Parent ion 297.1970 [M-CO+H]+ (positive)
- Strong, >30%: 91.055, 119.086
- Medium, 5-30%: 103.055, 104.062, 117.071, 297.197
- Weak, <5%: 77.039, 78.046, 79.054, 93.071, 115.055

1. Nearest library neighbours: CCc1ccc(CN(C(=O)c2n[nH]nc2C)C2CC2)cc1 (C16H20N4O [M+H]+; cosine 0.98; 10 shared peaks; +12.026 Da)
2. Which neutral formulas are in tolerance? C11H26FN6O2P (+2.3 ppm), C20H24N2O2 (+2.7 ppm), C10H22F2N8O2 (+3.9 ppm); 28 CHNOPSFCl formulas within 10 ppm
3. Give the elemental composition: C20H24N2O2
4. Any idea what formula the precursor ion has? C19H25N2O+
5. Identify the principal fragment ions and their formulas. 119.086 C9H11+; 117.071 C9H9+; 104.062 C8H8+; 103.055 C8H7+; 91.055 C7H7+
6. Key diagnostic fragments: 91.055 = benzyl/tropylium, 77.039 = phenyl
7. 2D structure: O=C(C1CC(c2ccccc2)C1)N1CCN(Cc2ccco2)CC1
8. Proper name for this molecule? 1-[(furan-2-yl)methyl]-4-(3-phenylcyclobutanecarbonyl)piperazine
9. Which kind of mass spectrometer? Bruker timsTOF Pro 2
10. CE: 20/40/60 eV combined
